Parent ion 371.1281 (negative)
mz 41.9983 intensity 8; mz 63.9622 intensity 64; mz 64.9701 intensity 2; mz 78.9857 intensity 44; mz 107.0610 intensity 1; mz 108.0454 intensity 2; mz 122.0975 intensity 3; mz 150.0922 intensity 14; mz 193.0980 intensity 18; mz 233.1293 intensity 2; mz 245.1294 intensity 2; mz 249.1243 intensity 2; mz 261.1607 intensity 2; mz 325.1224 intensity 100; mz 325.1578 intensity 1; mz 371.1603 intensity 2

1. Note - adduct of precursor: [M+HCOO]-
2. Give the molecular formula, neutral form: C15H22N2O4S
3. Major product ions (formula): 325.1224 C15H21N2O4S-, 78.9857 CH3O2S-, 63.9622 O2S-
4. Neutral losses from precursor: CH2O2 (formic acid from the adduct) to 325.1224
5. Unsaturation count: 6
6. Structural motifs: amide, sulfone, pyridine
7. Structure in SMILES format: O=S1(=O)CCC(C)(NC(=O)c2cc(CC(C)C)[nH]c(=O)c2)C1
8. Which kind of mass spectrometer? Orbitrap ID-X, MSn scans merged into one pseudo-MS2
9. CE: merged NCE 15/20/40/60
